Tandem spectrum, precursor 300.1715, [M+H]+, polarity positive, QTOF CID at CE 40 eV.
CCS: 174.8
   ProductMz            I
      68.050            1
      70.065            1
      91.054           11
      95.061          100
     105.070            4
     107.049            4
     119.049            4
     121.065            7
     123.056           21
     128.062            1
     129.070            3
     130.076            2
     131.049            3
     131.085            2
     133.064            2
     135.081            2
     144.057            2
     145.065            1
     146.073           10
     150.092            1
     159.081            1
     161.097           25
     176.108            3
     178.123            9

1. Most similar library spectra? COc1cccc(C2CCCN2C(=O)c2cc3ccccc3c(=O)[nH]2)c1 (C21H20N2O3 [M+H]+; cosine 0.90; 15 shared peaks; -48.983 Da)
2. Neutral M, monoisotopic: 299.1634
3. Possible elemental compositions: C12H24F3N3S (-0.3 ppm), C17H21N3O2 (+2.8 ppm), C11H23F2N3O4 (-4.8 ppm), C12H19F2N7 (-9.3 ppm); 21 CHNOPSFCl formulas within 10 ppm
4. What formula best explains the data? C17H21N3O2
5. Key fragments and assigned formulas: 161.097 C11H13O+, 146.073 C8H8N3+, 123.056 C6H7N2O+, 95.061 C5H7N2+, 91.054 C7H7+
6. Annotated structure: COc1ccccc1C1CCN(C(=O)Cc2cnn(C)c2)C1
